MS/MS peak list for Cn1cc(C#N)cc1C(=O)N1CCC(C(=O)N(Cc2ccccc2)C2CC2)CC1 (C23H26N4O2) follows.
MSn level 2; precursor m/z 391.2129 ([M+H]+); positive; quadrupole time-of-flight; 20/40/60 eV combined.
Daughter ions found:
91.0551 <0.773> 105.0455 <0.093> 112.0766 <0.184> 133.0408 <1.000>
148.1130 <0.284> 216.1144 <0.219> 223.0875 <0.098> 244.1092 <0.212>
285.1606 <0.427> 391.2136 <0.282>
